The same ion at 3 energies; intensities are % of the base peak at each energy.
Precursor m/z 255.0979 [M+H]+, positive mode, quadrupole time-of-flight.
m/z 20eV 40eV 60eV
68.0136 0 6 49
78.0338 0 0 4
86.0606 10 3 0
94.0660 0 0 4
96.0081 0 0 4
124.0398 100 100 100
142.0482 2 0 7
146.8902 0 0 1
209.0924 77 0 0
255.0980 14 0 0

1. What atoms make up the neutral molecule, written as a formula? C11H14N2O5
2. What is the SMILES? CCc1ocnc1C(=O)N1CCOC(C(=O)O)C1
